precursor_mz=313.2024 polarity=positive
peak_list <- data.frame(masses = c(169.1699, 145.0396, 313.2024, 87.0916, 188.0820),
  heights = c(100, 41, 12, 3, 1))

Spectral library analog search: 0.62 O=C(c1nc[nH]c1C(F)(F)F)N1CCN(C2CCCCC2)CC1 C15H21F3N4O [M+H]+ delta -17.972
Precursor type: [M+H]+
Possible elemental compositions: C18H24N4O (+0.4 ppm), C14H29FO6 (+1.0 ppm), C18H32S2 (+1.9 ppm), C15H25FN4O2 (-3.3 ppm), C16H29N2O2P (-4.9 ppm); 10 CHNOPSFCl formulas within 5 ppm
Give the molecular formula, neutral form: C18H24N4O
Identify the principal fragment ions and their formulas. 169.1699 C10H21N2+; 145.0396 C8H5N2O+; 87.0916 C4H11N2+
Total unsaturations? 9
What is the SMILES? [nH]1cc(C(=O)N2CCN(C3CCCCC3)CC2)c2cccnc12
Compound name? 1-CYCLOHEXYL-4-{1H-PYRROLO[2,3-B]PYRIDINE-3-CARBONYL}PIPERAZINE
MS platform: Orbitrap ID-X
CE: NCE 30
